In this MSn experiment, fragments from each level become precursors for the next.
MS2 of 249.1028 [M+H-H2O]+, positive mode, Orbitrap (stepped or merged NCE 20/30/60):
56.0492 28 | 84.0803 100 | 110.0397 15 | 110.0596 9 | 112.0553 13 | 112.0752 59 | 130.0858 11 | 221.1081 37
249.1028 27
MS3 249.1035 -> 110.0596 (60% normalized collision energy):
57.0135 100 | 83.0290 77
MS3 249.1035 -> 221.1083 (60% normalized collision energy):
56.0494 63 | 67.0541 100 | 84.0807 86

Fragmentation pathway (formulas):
C13H14FN2O2+ -(C7H6FNO)-> C6H8NO+
C13H14FN2O2+ -(CO)-> C12H14FN2O+
{"formula": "C13H15FN2O3", "smiles": "O=C(O)C1CCCN(C(=O)Nc2ccccc2F)C1"}
